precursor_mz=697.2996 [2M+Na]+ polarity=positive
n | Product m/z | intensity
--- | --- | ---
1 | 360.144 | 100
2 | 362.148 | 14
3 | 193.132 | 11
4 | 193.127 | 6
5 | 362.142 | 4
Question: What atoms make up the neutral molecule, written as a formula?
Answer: C17H24ClN3O2
Question: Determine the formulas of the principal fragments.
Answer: 360.144 C17H24ClN3NaO2+, 193.132 C9H18N2NaO+
Question: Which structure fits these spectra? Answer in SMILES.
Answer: N1(C(=O)NCc2cccc(Cl)c2)CCCC1CN1CCOCC1
Question: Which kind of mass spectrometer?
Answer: Bruker timsTOF Pro 2
Question: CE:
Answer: 20/40/60 eV combined
Question: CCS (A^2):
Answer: 253.4
